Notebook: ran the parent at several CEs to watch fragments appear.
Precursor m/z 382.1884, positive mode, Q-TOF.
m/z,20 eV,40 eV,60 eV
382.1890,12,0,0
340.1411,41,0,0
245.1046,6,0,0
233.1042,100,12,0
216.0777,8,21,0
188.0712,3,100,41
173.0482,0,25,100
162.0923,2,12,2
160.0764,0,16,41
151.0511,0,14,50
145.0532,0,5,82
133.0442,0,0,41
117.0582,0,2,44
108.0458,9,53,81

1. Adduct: [M+H]+
2. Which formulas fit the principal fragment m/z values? 340.1411 C17H18N5O3+; 233.1042 C11H13N4O2+; 216.0777 C11H10N3O2+; 151.0511 C7H7N2O2+; 117.0582 C8H7N+; 108.0458 C6H6NO+
3. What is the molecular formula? C20H23N5O3
4. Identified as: 1-(4-methoxyphenyl)-5-methyl-N-{[6-(propan-2-yloxy)pyridin-3-yl]methyl}-1H-1,2,3-triazole-4-carboxamide
5. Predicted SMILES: COc1ccc(-n2nnc(C(=O)NCc3ccc(OC(C)C)nc3)c2C)cc1
